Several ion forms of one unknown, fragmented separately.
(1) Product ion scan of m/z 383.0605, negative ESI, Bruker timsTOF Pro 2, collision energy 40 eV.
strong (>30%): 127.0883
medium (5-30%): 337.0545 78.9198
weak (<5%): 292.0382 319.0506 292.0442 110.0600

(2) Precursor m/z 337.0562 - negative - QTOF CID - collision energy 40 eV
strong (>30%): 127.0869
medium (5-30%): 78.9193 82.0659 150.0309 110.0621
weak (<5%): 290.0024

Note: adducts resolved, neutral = 338.0623 from 383.0605 as [M+HCOO]-; 338.0635 from 337.0562 as [M-H]-.
formula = C15H19BrN2O2
fragments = from the [M-H]- precursor, 127.0869 C6H11N2O-; 110.0621 C6H8NO-; 82.0659 C5H8N-; 78.9193 Br-
smiles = NC(=O)C1(NC(=O)CCc2ccc(Br)cc2)CCCC1
